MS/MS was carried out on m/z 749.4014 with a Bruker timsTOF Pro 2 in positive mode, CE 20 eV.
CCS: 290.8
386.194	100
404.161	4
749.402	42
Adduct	[2M+Na]+
Formula	C21H25N5O
Fragments	386.194 C21H25N5NaO+
